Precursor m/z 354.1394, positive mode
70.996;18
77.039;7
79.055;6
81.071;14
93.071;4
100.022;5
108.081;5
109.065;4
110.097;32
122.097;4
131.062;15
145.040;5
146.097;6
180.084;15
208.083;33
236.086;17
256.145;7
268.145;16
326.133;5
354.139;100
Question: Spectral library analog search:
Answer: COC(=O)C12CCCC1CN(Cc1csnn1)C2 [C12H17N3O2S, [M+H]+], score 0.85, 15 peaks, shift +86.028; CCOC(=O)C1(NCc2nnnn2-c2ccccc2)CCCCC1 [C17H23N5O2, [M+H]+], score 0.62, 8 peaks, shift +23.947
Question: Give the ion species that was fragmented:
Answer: [M+H]+
Question: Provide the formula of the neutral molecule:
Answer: C18H19N5OS
Question: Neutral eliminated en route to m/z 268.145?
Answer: C2H2N2S
Question: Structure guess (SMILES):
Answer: c1ccc(-c2noc(C34CCCC3CN(Cc3csnn3)C4)n2)cc1
Question: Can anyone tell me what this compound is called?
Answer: 5-[(3aS,6aS)-2-[(1,2,3-thiadiazol-4-yl)methyl]-octahydrocyclopenta[c]pyrrol-3a-yl]-3-phenyl-1,2,4-oxadiazole
Question: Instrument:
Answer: Bruker timsTOF Pro 2
Question: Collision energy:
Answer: 20/40/60 eV combined
Question: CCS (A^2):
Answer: 183.6
